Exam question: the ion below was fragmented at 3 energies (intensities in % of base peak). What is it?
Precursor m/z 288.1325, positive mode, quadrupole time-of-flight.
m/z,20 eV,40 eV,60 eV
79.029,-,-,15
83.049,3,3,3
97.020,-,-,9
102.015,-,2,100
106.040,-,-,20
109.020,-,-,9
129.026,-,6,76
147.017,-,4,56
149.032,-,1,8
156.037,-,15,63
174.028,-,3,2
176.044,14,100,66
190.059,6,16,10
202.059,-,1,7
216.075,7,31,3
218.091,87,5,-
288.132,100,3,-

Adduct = [M+H]+
Fragments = 218.091 C9H11F3N3+, 216.075 C9H9F3N3+, 190.059 C7H7F3N3+, 176.044 C6H5F3N3+, 156.037 C6H4F2N3+, 147.017 C5H2F3N2+, 129.026 C5H3F2N2+, 79.029 C4H3N2+
Formula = C13H16F3N3O
Smiles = FC(F)(F)c1ccnc(N(CC2CCOC2)C2CC2)n1
Name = N-cyclopropyl-N-[(oxolan-3-yl)methyl]-4-(trifluoromethyl)pyrimidin-2-amine
